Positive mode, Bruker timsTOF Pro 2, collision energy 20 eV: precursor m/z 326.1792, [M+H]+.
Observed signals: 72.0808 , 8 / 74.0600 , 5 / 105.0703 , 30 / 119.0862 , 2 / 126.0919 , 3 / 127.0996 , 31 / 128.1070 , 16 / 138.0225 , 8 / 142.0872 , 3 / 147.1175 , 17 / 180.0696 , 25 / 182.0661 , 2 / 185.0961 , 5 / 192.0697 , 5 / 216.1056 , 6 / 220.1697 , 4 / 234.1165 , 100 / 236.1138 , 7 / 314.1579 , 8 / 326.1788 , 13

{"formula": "C17H27NO3S", "smiles": "Cc1ccccc1C(C)(C)CNC(=O)C(C)S(=O)(=O)C(C)C", "name": "N-[2-methyl-2-(2-methylphenyl)propyl]-2-(propane-2-sulfonyl)propanamide"}
